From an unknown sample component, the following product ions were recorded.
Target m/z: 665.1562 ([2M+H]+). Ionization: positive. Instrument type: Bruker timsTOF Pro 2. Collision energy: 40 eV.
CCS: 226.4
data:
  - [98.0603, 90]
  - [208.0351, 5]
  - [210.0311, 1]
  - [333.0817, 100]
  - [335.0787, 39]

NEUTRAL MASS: 332.0739
PRECURSOR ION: C28H31Cl2F4N4O6+
FORMULA: C14H15ClF2N2O3
GROUPS: amide; lactam; benzene ring; aryl chloride
SMILES: O=C1CCCC(C(=O)Nc2cccc(Cl)c2OCC(F)F)N1
NAME: (2R)-N-[3-chloro-2-(2,2-difluoroethoxy)phenyl]-6-oxopiperidine-2-carboxamide
